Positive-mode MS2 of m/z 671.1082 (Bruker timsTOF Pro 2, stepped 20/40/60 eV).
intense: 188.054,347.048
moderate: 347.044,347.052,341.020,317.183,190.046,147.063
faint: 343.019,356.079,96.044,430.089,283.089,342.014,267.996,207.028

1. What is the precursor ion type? [2M+Na]+
2. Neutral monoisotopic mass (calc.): 324.0602
3. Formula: C14H16N2O3S2
4. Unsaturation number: 8
5. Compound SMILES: CNC(=O)CS(=O)(=O)Cc1sc(-c2ccccc2)nc1C
6. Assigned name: N-methyl-2-[(4-methyl-2-phenyl-1,3-thiazol-5-yl)methanesulfonyl]acetamide
